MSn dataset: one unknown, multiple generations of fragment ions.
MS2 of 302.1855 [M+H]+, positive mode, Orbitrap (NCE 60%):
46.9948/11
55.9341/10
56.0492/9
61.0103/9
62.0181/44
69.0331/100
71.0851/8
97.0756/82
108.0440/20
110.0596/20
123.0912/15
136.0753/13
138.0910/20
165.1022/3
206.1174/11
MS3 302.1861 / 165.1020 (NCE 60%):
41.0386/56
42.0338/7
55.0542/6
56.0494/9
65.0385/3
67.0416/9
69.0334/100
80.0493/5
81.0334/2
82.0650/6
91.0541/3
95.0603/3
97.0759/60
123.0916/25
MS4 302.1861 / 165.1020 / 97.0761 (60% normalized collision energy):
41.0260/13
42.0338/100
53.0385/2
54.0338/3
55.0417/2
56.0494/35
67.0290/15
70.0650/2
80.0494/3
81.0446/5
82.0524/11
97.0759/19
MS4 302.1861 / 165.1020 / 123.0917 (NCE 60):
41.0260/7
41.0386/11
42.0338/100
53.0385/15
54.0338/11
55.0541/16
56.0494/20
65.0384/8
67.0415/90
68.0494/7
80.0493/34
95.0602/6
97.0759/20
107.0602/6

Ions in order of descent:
C17H24N3O2+, minus C8H11NO gives C9H13N2O+, minus C4H4O gives C5H9N2+
C17H24N3O2+, minus C8H11NO gives C9H13N2O+, minus C2H2O gives C7H11N2+
formula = C17H23N3O2
smiles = CCOc1ccc(NC(=O)CC(C)n2nc(C)cc2C)cc1
name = 3-(3,5-dimethyl-1H-pyrazol-1-yl)-N-(4-ethoxyphenyl)butanamide
